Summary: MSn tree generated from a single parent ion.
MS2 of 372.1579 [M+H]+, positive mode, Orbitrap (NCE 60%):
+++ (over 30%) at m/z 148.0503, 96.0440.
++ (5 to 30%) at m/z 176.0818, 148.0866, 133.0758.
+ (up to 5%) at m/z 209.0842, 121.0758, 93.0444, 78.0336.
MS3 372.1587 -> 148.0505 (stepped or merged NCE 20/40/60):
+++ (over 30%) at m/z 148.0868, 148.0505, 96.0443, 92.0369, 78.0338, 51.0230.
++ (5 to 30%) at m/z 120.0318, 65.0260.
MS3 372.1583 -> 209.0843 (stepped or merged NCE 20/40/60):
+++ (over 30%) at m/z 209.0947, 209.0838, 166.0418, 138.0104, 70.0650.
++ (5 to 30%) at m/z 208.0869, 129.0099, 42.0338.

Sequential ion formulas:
C19H23ClN5O+ -(C12H17ClN2)-> C7H6N3O+
C19H23ClN5O+ -(C8H9N3O)-> C11H14ClN2+
FORMULA	C19H22ClN5O
SMILES	c1c(Cl)cccc1N1CCN(CCCn2nc3ccccn3c2=O)CC1
NAME	trazodone
